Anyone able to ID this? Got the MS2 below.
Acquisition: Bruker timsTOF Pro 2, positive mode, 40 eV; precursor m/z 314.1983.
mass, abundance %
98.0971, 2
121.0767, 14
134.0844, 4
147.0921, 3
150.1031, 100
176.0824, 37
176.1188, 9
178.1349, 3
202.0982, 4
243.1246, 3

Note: [M+H]+ assumed; M = 314.1983 - 1.0073 = 313.1910 Da.
16 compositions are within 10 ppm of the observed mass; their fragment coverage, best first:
C17H23N5O +2.4 ppm, 100%
C14H24FN5O2 -1.2 ppm, 75%
C15H28N3O2P -2.8 ppm, 75%
Fragments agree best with C17H23N5O, which has 9 rings plus double bonds and a +2.4 ppm error.
Main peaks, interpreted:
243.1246 C13H15N4O+, loss of C4H9N
202.0982 C11H12N3O+, loss of C6H12N2
176.1188 C10H14N3+, loss of C7H10N2O
176.0824 C9H10N3O+, loss of C8H14N2
150.1031 C8H12N3+, loss of C9H12N2O
134.0844 C8H10N2+, loss of C9H14N3O
121.0767 C7H9N2+, loss of C10H15N3O
Conclusion: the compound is c1ccc(C(=O)NCc2ccnc(N3CCN(CC)CC3)c2)[nH]1, formula C17H23N5O.
